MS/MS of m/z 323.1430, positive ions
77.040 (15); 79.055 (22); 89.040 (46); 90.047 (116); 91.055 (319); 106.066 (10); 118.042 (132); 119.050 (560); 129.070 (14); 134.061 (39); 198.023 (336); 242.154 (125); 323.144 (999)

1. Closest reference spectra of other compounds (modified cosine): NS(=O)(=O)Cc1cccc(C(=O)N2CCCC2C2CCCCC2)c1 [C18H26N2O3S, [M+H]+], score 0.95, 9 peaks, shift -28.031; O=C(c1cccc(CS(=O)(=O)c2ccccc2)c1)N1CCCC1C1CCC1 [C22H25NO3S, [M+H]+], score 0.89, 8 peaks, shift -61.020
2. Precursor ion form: [M+H]+
3. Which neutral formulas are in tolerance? C16H22N2O3S (+1.9 ppm), C13H21ClF2N4O (-4.6 ppm), C13H20F2N2O5 (+5.3 ppm), C12H22N2O8 (-5.9 ppm), C18H23ClO3 (+6.7 ppm); 44 CHNOPSFCl formulas within 10 ppm
4. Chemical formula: C16H22N2O3S
5. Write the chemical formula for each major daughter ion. 198.023 C8H8NO3S+, 119.050 C8H7O+, 91.055 C7H7+
6. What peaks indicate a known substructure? 91.055 = benzyl/tropylium
7. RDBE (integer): 7
8. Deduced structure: NS(=O)(=O)Cc1cccc(C(=O)N2CCCC2C2CCC2)c1
9. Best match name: [3-(2-cyclobutylpyrrolidine-1-carbonyl)phenyl]methanesulfonamide
10. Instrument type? Bruker timsTOF Pro 2
11. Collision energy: stepped 20/40/60 eV
12. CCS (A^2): 176.2
